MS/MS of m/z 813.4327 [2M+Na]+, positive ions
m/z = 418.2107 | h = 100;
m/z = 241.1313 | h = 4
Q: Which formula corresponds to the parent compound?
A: C23H29N3O3
Q: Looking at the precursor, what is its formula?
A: C46H58N6NaO6+
Q: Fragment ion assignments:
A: 418.2107 C23H29N3NaO3+, 241.1313 C13H18N2NaO+
Q: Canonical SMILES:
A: COc1cc(C)ccc1CNC(=O)N1CCC(C(=O)NCc2ccccc2)CC1
Q: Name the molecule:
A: N4-benzyl-N1-[(2-methoxy-4-methylphenyl)methyl]piperidine-1,4-dicarboxamide
Q: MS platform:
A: Bruker timsTOF Pro 2
Q: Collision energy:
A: 20/40/60 eV combined
Q: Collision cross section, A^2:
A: 280.3
